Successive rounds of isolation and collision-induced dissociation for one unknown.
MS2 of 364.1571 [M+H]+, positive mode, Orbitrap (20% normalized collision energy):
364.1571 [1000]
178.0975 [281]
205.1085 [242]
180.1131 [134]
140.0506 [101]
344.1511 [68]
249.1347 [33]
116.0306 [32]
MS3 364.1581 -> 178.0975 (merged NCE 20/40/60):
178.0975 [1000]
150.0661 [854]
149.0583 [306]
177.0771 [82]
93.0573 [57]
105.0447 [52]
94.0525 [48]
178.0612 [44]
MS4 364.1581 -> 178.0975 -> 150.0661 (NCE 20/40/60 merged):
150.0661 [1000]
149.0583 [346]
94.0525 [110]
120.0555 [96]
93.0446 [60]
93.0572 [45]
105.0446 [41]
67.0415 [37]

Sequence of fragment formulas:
C17H20F2N5O2+ -(C8H8F2N2O)-> C9H12N3O+ -(C2H4)-> C7H8N3O+
What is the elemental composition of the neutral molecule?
C17H19F2N5O2
Tentative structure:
CCn1nc2c(cc1=O)CN(C(=O)NC(C)c1c(F)cncc1F)CC2
